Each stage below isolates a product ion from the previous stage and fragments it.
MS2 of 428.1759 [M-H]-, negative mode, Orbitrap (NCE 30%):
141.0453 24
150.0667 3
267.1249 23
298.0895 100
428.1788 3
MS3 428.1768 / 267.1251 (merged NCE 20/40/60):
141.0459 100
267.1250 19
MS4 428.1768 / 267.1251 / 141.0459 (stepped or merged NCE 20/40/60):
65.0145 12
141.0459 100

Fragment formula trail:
C21H26N5O3S-, minus C6H11NO2S gives C15H15N4O-
Q: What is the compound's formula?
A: C21H27N5O3S
Q: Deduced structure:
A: COCCCNC(=O)CSc1nnc(-c2c[nH]c3ccccc23)n1CC1CCCO1
